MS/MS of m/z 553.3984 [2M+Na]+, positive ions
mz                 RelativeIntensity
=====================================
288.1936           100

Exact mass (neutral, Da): 265.2042
Anyone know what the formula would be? C16H27NO2
MS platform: Bruker timsTOF Pro 2
CE: 60 eV
CCS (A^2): 240.0
